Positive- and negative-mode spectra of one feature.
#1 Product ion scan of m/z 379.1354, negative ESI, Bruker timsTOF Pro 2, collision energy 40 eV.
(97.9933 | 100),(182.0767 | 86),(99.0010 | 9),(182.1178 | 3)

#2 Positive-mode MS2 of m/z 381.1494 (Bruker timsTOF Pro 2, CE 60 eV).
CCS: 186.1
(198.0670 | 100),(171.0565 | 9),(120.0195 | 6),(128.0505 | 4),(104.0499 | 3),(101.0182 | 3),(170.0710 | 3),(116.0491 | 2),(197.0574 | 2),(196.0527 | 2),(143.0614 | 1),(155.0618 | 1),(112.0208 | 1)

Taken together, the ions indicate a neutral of 380.1427 from 379.1354 as [M-H]-; 380.1421 from 381.1494 as [M+H]+.
FORMULA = C19H20N6OS
FRAGMENTS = from the [M+H]+ precursor, 198.0670 C11H8N3O+; 120.0195 C5H2N3O+; 101.0182 C3H5N2S+
SMILES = O=C(Nc1cnc(-c2ccccc2)nc1)N1CCC(Nc2nccs2)CC1
